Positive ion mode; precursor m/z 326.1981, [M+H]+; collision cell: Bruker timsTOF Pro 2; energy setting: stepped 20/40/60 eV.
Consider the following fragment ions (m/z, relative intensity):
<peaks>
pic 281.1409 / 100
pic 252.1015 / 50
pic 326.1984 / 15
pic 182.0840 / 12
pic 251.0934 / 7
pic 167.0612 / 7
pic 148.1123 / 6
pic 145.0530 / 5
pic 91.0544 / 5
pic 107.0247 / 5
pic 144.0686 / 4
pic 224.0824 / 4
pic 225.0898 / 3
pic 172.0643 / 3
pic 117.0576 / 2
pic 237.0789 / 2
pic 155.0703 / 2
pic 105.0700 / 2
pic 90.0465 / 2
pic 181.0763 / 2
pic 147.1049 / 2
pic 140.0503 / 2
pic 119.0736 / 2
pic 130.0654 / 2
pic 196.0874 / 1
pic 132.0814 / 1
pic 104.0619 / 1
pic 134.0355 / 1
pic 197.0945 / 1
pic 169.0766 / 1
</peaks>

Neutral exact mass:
325.1903
Which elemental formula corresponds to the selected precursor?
C18H24N5O+
What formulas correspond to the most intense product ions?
281.1409 C16H17N4O+, 252.1015 C14H12N4O+, 251.0934 C14H11N4O+, 148.1123 C10H14N+, 145.0530 C7H5N4+
Looking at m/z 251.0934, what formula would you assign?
C14H11N4O+
What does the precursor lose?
C2H7N (dimethylamine or ethylamine) to 281.1409
Is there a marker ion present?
91.0544 = benzyl/tropylium
From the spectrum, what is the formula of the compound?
C18H23N5O
RDBE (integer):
10
Contained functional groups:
tertiary amine; aniline nitrogen; benzene ring; pyrimidine
What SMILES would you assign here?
CCN(Cc1ccc(CN(C)C)cc1)c1ncnc2onc(C)c12
